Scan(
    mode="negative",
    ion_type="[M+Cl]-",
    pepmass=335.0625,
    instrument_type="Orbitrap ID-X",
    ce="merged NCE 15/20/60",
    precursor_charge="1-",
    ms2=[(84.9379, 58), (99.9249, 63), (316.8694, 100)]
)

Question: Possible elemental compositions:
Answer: C16H16N2O2S (-0.5 ppm), C13H20ClF3S (+1.5 ppm), C13H17FN2O3S (-4.3 ppm); 24 CHNOPSFCl formulas within 5 ppm
Question: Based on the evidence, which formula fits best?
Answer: C16H16N2O2S
